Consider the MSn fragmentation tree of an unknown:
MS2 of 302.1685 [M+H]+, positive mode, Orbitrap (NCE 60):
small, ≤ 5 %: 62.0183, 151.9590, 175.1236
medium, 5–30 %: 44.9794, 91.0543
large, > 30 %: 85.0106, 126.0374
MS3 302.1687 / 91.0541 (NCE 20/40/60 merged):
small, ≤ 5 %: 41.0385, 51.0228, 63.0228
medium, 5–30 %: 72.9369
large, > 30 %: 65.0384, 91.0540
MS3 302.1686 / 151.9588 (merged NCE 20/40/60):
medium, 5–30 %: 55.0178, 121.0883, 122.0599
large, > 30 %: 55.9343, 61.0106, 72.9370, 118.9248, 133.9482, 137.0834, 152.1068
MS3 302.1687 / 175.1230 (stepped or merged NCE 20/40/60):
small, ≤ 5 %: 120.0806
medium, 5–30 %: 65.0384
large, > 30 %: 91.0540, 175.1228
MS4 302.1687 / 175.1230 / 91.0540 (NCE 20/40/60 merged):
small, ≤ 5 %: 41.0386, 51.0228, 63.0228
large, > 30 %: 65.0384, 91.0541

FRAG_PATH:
C17H24N3S+, minus C10H17N3S gives C7H7+
C17H24N3S+, minus C6H9NS gives C11H15N2+, minus C4H8N2 gives C7H7+
What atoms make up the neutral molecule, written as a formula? C17H23N3S. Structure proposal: Cc1nc(C)c(CN2CCN(Cc3ccccc3)CC2)s1.
